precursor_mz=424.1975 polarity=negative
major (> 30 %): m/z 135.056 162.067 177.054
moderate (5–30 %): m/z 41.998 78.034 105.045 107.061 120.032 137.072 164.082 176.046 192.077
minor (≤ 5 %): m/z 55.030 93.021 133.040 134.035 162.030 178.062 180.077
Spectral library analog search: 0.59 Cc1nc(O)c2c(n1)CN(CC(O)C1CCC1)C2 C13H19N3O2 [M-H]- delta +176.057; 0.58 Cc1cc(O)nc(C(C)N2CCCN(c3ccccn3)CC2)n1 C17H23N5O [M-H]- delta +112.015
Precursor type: [M-H]-
Write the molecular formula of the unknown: C22H27N5O4
Main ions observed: 192.077 C9H10N3O2-, 177.054 C8H7N3O2-, 176.046 C8H6N3O2-, 162.067 C8H8N3O-, 41.998 CNO-
Characteristic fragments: 41.998 = cyanate
Moieties: amide; tertiary amine; benzene ring; morpholine; pyrimidine
Propose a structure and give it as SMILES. Cn1c(=O)c2cc(C(=O)Nc3ccc(CCN4CCOCC4)cc3)n(C)c2n(C)c1=O
Instrument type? Orbitrap ID-X
Which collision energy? 60% (normalized)
